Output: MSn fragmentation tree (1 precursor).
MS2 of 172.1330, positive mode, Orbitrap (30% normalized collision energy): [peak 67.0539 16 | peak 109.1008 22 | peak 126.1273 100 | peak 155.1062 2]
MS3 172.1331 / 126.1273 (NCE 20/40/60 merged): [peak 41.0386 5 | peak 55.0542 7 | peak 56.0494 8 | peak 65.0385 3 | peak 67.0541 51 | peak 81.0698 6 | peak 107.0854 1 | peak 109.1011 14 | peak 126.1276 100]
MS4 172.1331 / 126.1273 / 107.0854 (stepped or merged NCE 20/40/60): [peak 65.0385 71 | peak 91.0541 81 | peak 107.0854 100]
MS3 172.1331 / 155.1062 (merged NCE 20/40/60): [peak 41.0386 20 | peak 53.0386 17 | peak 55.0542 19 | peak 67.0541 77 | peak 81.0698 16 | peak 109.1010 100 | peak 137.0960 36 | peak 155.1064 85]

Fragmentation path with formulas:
C9H18NO2+, minus CH2O2 gives C8H16N+, minus H5N gives C8H11+
C9H18NO2+, minus H3N gives C9H15O2+
adduct: [M+H]+
formula: C9H17NO2
smiles: CCC1CCC(N)(C(=O)O)CC1
